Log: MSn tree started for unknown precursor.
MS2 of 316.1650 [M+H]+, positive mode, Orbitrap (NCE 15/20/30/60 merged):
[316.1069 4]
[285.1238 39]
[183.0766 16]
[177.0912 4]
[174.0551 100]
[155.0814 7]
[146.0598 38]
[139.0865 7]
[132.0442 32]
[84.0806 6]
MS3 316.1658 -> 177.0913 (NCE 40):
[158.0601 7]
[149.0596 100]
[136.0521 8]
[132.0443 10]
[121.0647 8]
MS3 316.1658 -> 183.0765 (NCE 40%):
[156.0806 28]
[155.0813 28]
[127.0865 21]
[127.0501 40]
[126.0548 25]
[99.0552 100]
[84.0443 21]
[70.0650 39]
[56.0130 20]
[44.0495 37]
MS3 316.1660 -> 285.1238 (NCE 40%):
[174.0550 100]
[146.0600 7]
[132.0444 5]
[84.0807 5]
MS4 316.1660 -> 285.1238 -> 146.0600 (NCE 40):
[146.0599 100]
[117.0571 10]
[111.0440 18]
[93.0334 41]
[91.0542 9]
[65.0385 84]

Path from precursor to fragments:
C17H22N3O3+ -(CH5N)-> C16H17N2O3+ -(C7H9NO2)-> C9H8NO+
FORMULA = C17H21N3O3
SMILES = C1CCCC(C(=O)NC)N1C(=O)CCc1nc2ccccc2o1
